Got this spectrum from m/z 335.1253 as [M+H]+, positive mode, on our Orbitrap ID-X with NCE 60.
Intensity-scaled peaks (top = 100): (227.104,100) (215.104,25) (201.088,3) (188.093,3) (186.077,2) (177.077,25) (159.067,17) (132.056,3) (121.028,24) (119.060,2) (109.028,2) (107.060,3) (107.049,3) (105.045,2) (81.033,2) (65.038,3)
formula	C17H14N6O2
fragments	227.104 C11H11N6+, 215.104 C10H11N6+, 201.088 C9H9N6+, 121.028 C7H5O2+, 65.038 C5H5+
rdbe	14
smiles	Cn1nccc1-c1ccnc2nc(C3COc4ccccc4O3)nn12
